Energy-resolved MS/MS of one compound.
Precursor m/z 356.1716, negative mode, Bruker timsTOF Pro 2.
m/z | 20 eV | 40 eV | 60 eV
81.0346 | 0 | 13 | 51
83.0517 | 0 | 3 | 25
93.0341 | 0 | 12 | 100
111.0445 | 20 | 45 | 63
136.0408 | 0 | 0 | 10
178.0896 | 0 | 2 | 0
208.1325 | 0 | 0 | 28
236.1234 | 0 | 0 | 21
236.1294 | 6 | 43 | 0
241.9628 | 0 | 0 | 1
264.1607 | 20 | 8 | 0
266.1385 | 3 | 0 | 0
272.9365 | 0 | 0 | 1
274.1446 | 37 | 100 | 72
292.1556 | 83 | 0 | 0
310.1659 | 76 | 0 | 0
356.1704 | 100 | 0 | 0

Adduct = [M+HCOO]-
Formula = C16H25NO5
Name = (3R,4S,5R)-3,4,5-trihydroxy-N-{6-oxaspiro[4.5]decan-9-yl}cyclohex-1-ene-1-carboxamide
Smiles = O=C(NC1CCOC2(CCCC2)C1)C1=CC(O)C(O)C(O)C1
